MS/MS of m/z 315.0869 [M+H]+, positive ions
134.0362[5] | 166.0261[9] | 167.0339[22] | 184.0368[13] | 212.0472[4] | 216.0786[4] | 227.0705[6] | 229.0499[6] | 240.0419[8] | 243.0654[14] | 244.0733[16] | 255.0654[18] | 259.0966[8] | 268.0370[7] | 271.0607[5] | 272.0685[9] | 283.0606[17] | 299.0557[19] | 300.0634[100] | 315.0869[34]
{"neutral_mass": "314.0790", "formula": "C17H14O6", "fragments": "300.0634 C16H12O6+, 299.0557 C16H11O6+, 255.0654 C15H11O4+", "np_class": "Shikimates and Phenylpropanoids > Isoflavonoids > Isoflavones", "smiles": "COc1ccc(-c2coc3cc(O)c(OC)cc3c2=O)cc1O", "name": "Odoratin", "reported_from": "Dipteryx odorata, Astragalus mongholicus and others", "instrument": "Orbitrap ID-X", "collision_energy": "45% (normalized)"}
